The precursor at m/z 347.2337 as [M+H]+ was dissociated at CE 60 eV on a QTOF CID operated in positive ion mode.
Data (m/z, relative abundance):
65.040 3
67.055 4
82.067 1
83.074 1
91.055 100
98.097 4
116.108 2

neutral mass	346.2256
precursor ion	C20H31N2O3+
fragments	98.097 C6H12N+, 91.055 C7H7+, 67.055 C5H7+, 65.040 C5H5+
diagnostic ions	91.055 = benzyl/tropylium
formula	C20H30N2O3
rdbe	7
groups	alcohol, urea, benzene ring
smiles	CN(CC1CC(O)C1)C(=O)NC1CC(OCc2ccccc2)C1(C)C
